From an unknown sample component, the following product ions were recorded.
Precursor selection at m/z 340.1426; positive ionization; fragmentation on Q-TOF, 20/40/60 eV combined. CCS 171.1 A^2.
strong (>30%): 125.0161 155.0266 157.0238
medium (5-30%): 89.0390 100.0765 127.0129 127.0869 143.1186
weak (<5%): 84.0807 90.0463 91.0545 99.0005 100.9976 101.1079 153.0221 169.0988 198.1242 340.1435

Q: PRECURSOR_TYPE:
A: [M+H]+
Q: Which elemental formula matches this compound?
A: C16H22ClN3O3
Q: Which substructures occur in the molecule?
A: amide; methoxy; urea; benzene ring; aryl chloride
Q: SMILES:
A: COc1cc(Cl)ccc1CNC(=O)N1CCCN(C(C)=O)CC1
